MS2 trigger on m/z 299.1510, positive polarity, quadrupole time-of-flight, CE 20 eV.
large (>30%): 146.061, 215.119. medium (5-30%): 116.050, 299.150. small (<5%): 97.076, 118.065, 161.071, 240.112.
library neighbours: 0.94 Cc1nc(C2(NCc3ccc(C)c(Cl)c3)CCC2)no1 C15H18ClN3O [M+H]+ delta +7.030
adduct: [M+H]+
formula: C16H18N4O2
smiles: COc1cc(C#N)ccc1CNC1(c2noc(C)n2)CCC1
